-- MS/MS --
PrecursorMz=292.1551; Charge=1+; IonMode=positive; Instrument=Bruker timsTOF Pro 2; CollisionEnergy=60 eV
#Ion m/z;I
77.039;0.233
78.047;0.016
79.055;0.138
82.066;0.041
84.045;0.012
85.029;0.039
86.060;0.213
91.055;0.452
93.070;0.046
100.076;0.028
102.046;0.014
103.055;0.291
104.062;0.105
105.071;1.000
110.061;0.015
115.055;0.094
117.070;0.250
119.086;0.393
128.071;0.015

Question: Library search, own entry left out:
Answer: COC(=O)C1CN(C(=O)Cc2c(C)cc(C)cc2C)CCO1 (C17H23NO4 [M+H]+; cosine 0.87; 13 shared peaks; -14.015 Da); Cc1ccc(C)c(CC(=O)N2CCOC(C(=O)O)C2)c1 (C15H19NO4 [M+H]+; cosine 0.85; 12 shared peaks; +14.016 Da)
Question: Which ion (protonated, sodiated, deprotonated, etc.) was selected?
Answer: [M+H]+
Question: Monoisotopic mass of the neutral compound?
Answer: 291.1471
Question: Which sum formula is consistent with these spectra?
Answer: C16H21NO4
Question: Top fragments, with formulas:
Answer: 119.086 C9H11+; 105.071 C8H9+; 91.055 C7H7+
Question: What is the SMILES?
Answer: C(CC(=O)N1CCOC(CC(=O)O)C1)c1cccc(C)c1
